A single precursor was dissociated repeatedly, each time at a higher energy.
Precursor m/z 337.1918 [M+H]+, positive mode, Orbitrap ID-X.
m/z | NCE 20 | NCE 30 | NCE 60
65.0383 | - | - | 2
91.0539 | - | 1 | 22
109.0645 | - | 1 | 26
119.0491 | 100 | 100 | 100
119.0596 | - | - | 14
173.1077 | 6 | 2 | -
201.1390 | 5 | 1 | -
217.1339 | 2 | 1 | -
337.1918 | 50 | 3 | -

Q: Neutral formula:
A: C21H24N2O2
Q: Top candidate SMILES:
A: Cc1cccc(C(=O)N2CCCN(C(=O)c3cccc(C)c3)CC2)c1
